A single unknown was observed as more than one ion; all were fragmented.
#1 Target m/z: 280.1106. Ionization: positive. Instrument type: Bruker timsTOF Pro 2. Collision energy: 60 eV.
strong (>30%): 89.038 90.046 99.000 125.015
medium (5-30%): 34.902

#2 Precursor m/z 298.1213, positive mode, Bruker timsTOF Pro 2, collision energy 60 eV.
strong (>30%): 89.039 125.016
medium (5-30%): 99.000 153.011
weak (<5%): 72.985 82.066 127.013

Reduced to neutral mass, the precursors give 297.1139 from 280.1106 as [M+H-H2O]+; 297.1140 from 298.1213 as [M+H]+.
1. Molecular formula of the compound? C15H20ClNO3
2. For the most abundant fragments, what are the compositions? from the [M+H-H2O]+ precursor, 125.015 C7H6Cl+; 90.046 C7H6+; 89.038 C7H5+
3. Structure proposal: CCOC1CC(O)(CNC(=O)c2cccc(C)c2Cl)C1
4. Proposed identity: 2-chloro-N-[(3-ethoxy-1-hydroxycyclobutyl)methyl]-3-methylbenzamide
